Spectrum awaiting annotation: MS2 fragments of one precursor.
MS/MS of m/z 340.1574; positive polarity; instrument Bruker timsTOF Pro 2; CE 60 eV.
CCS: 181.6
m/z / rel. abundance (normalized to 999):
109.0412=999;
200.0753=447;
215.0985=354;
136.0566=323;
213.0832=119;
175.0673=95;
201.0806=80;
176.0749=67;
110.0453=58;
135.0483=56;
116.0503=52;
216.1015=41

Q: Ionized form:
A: [M+H]+
Q: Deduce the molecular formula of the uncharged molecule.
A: C18H18FN5O
Q: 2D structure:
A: c1ccc(F)c(-c2c[nH]c(C3CCCN3C(=O)c3cnn(C)c3)n2)c1
